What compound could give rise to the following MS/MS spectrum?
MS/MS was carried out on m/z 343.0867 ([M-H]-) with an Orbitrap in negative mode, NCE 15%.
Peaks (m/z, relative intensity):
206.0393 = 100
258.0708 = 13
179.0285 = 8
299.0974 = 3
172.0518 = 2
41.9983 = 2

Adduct [M-H]- -> M = 343.0867 + 1.0073 = 344.0940 Da
Accurate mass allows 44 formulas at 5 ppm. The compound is C16H16N4O3S (-1.0 ppm, 11 rings plus double bonds).
So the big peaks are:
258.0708 C13H12N3OS-, loss of C3H3NO2
206.0393 C9H8N3OS-, loss of C7H7NO2
179.0285 C8H7N2OS-, loss of C8H8N2O2
Substructures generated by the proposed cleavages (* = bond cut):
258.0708 *C(C(=O)NCc1nc(C)cs1)N(*)c1ccccc1
179.0285 *CC(*)C(=O)NCc1nc(C)cs1
Structure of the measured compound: 5-{[(4-methyl-1,3-thiazol-2-yl)methyl]carbamoyl}-1-phenyl-4,5-dihydro-1H-pyrazole-3-carboxylic acid, C16H16N4O3S, Cc1csc(CNC(=O)C2CC(C(=O)O)=NN2c2ccccc2)n1.
